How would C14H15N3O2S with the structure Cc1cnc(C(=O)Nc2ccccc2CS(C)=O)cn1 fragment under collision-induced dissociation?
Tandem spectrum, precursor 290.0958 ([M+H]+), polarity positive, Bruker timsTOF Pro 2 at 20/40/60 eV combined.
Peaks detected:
tall, above 30% of base peak: m/z 93.045 [C5H5N2+] 226.098 [C13H12N3O+]
medium, 5-30%: m/z 107.061 198.103 [C12H12N3+] 227.106 [C13H13N3O+]
short, below 5%: m/z 66.034 80.050 116.048 [C8H6N+] 132.045 [C8H6NO+] 227.095
Collision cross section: 161.9
